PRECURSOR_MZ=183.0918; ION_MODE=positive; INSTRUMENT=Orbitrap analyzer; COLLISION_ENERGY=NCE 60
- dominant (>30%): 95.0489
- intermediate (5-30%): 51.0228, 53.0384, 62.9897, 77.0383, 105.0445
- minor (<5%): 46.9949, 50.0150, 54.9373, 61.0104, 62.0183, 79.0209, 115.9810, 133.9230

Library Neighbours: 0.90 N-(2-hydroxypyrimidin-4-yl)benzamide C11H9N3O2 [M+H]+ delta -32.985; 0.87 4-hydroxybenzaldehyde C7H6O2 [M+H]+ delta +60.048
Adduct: [M+H]+
Candidate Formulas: C12H10N2 (+0.7 ppm)
Formula: C12H10N2
Precursor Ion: C12H11N2+
Fragments: 105.0445 C6H5N2+; 77.0383 C6H5+
Diagnostic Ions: 77.0383 = phenyl
Class: Organoheterocyclic compounds / Azobenzenes
Smiles: c1ccc(N=Nc2ccccc2)cc1
Name: azobenzene
